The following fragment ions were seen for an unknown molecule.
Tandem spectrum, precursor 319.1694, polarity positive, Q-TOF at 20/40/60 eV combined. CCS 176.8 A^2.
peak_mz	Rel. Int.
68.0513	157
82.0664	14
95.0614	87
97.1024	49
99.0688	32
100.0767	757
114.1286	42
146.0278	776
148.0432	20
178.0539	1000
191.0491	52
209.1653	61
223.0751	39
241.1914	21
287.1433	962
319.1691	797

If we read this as [M+H]+, the neutral should be 319.1694 - 1.0073 = 318.1621 Da.
How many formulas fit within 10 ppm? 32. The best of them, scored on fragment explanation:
C13H24FN4O2P +0.1 ppm, 73%
C14H24ClFN4O -0.5 ppm, 78%
C12H20F2N6O2 +1.7 ppm, 97%
C14H26N2O4S +2.5 ppm, 100%
C15H19FN6O +5.3 ppm, 99%
Fragment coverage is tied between C14H26N2O4S and C15H19FN6O; the assignment is C14H26N2O4S (+2.5 ppm, RDBE 3).
So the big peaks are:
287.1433 C13H23N2O3S+, loss of methanol (CH4O)
209.1653 C12H21N2O+, loss of C2H6O3S
178.0539 C6H12NO3S+, loss of C8H15NO
146.0278 C5H8NO2S+, loss of C9H19NO2
114.1286 C7H16N+, loss of C7H11NO4S
100.0767 C5H10NO+, loss of C9H17NO3S
97.1024 C7H13+, loss of C7H14N2O4S
95.0614 C5H7N2+, loss of C9H20O4S
68.0513 C4H6N+, loss of C10H21NO4S
Interpreted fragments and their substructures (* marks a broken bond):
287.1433 *C1CC(C(=O)NCC2CCC(C)C2)N(S(C)(=O)=O)C1
209.1653 *C1CC(C(=O)NCC2CCC(C)C2)N(*)C1
178.0539 *C1CC(OC)CN1S(C)(=O)=O
146.0278 *C1CC(*)N(S(C)(=O)=O)C1
Matched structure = (2R,4S)-1-methanesulfonyl-4-methoxy-N-[(3-methylcyclopentyl)methyl]pyrrolidine-2-carboxamide, C14H26N2O4S, S(C)(=O)(=O)N1CC(OC)CC1C(=O)NCC1CCC(C)C1
